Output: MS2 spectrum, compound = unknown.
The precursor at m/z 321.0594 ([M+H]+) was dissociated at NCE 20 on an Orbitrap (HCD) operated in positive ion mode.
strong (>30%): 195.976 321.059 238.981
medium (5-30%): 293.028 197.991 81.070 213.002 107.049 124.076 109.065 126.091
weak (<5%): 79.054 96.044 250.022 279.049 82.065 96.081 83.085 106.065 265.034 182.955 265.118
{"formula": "C15H17BrN2O", "groups": "amide; benzene ring; aryl bromide", "smiles": "N(NC(=O)C1CC12CCC2)=C(C)c1ccc(Br)cc1"}
